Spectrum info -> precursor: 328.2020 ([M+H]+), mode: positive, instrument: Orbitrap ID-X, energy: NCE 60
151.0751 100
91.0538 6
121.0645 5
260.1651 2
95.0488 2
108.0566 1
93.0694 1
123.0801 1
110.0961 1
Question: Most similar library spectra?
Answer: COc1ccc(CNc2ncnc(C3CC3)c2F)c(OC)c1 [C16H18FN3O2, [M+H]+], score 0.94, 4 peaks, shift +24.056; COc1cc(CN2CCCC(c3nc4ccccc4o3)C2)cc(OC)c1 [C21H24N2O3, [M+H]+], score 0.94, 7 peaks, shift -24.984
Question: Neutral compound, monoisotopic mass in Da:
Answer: 327.1947
Question: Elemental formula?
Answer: C19H25N3O2
Question: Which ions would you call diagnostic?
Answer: 91.0538 = benzyl/tropylium
Question: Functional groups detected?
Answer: methoxy; tertiary amine; benzene ring; piperidine; pyrrolidine; pyrazole
Question: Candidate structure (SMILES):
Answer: COc1cc(CN2C3CCC2CC(n2cccn2)C3)cc(OC)c1
